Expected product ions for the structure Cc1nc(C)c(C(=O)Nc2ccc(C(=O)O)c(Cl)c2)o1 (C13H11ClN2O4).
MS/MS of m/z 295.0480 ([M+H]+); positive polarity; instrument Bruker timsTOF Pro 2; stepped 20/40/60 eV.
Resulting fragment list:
77.0388 4 C6H5+
79.0545 3 C6H7+
96.0449 8 C5H6NO+
98.0606 24 C5H8NO+
105.0704 33
124.0392 8 C6H6NO2+
128.0499 3
129.0573 3
154.9896 5 C7H4ClO2+
277.0381 6 C13H10ClN2O3+
295.0487 100 C13H12ClN2O4+
CCS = 174.8
